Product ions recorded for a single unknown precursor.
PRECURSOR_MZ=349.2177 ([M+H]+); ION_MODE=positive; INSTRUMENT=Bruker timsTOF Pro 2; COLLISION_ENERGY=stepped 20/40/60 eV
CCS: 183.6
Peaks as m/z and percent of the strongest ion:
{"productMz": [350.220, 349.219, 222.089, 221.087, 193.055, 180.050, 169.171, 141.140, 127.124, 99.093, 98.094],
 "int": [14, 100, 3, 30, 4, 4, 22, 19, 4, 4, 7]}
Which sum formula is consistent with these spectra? C17H28N6S. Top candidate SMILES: Cc1cc2nnc(SCCCN3CCN(C(C)C)CC3)n2c(C)n1.
